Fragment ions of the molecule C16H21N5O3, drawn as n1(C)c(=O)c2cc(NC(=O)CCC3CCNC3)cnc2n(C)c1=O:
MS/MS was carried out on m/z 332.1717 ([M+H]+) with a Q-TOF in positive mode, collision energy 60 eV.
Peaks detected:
80.050;7|82.066;100|93.046;8|120.056;7|121.041;4|148.051;33|150.067;4|205.073;11
Collision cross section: 188.4
